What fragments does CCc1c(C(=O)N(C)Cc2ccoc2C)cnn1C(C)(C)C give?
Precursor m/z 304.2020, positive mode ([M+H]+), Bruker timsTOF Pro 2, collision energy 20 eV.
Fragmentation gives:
95.049: 22 C6H7O+
123.056: 58 C6H7N2O+
154.098: 21 C7H12N3O+
166.098: 11 C8H12N3O+
179.118: 73 C10H15N2O+
191.118: 7 C11H15N2O+
210.161: 13 C11H20N3O+
248.140: 100 C13H18N3O2+
304.202: 10 C17H26N3O2+
